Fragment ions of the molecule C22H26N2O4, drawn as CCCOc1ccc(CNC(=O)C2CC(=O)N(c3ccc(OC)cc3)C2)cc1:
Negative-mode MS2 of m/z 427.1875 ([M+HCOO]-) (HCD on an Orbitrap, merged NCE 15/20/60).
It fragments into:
{41.9981, 0.02} CNO-,
{44.9977, 1.00},
{97.0164, 0.05} C4H3NO2-,
{118.0294, 0.03} C7H4NO-,
{120.0450, 0.03} C7H6NO-,
{203.0581, 0.03} C11H9NO3-,
{218.1181, 0.13} C13H16NO2-,
{246.1131, 0.99} C14H16NO3-,
{381.1816, 0.10} C22H25N2O4-
